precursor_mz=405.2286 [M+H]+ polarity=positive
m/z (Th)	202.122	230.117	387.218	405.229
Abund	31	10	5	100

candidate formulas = C24H28N4O2 (+0.2 ppm), C16H29F5N4O2 (+0.6 ppm), C17H25FN10O (+4.1 ppm); 42 CHNOPSFCl formulas within 5 ppm
formula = C24H28N4O2
smiles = CC(C)CC(C(=O)NCCCc1nc2ccccc2[nH]1)N1Cc2ccccc2C1=O
instrument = Orbitrap ID-X
collision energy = NCE 20
